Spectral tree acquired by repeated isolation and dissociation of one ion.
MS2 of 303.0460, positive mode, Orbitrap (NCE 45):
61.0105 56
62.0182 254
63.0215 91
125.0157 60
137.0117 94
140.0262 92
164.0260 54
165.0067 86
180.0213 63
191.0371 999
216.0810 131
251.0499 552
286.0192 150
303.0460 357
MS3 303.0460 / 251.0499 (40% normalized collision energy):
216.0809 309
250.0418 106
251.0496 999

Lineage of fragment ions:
C16H13Cl2N2+, minus ClH3N gives C16H10ClN+
How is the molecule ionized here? [M+H]+
MolecularFormula: C16H12Cl2N2
Putative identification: 7-chloro-3-(4-chlorobenzyl)-2-quinolinamine
Structural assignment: Nc1nc2cc(Cl)ccc2cc1Cc1ccc(Cl)cc1
